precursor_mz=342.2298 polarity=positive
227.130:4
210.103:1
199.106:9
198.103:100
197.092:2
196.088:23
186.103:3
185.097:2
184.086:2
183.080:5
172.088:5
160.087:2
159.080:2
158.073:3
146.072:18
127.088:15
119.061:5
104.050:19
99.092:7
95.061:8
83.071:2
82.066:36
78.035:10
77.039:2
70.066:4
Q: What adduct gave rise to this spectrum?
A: [M+H]+
Q: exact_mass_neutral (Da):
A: 341.2216
Q: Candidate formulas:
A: C19H27N5O (+2.8 ppm), C15H33ClFN3O2 (-5.9 ppm), C16H33F2NO2S (+7.4 ppm), C13H32ClN5O3 (+9.2 ppm); 17 CHNOPSFCl formulas within 10 ppm
Q: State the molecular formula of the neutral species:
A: C19H27N5O
Q: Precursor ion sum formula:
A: C19H28N5O+
Q: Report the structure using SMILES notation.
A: CCC(C)(C)NC(=O)CN1CCCC1c1nc(-c2ccccc2)n[nH]1
Q: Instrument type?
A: Bruker timsTOF Pro 2
Q: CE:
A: 60 eV
Q: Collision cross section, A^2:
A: 187.7
